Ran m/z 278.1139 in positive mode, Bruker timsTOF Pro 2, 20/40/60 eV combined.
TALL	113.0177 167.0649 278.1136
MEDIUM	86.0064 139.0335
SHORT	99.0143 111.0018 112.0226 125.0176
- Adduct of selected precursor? [M+H]+
- Theoretical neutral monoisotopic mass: 277.1060
- Annotated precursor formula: C11H18F2N3OS+
- Peak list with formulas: 86.0064 C3H4NS+
- m/z 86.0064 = C3H4NS+
- what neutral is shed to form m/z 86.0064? C8H14F2N2O
- Predicted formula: C11H17F2N3OS
- Anyone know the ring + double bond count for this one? 4
- What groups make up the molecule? alcohol; secondary amine; piperidine; thiazole
- Give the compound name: 2,2-difluoro-3-{[1-(1,3-thiazol-2-yl)piperidin-4-yl]amino}propan-1-ol
- Suggested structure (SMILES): C(NC1CCN(c2nccs2)CC1)C(F)(F)CO
